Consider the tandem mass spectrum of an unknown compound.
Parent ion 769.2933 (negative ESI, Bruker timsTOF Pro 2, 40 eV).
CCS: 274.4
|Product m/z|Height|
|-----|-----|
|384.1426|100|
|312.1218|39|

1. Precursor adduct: [2M-H]-
2. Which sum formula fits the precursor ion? C38H43F6N2O8-
3. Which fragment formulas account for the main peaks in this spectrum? 384.1426 C19H21F3NO4-, 312.1218 C16H17F3NO2-
4. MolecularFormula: C19H22F3NO4
5. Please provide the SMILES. O=C(O)CCN(C(=O)C1CC1c1cccc(C(F)(F)F)c1)C1CCOCC1
